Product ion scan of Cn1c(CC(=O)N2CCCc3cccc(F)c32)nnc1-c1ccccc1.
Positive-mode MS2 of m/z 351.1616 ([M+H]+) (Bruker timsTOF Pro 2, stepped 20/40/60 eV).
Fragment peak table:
peak_mz=351.164 | rel=1.000
peak_mz=172.088 | rel=0.439
peak_mz=200.083 | rel=0.322
peak_mz=118.066 | rel=0.201
peak_mz=178.067 | rel=0.040
CCS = 185.4
